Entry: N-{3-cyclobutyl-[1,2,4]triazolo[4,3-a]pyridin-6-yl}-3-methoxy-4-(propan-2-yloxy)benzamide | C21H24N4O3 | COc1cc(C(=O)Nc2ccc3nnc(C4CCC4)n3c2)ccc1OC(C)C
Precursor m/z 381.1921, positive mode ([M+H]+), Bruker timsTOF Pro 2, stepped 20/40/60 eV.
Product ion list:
strong (>30%): 151.039 [C8H7O3+] 311.114 [C16H15N4O3+] 381.193 [C21H25N4O3+]
medium (5-30%): 123.044 [C7H7O2+] 160.075 [C10H10NO+] 296.091 [C15H12N4O3+] 339.145 [C18H19N4O3+] 353.161 [C19H21N4O3+]
Collision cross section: 206.1
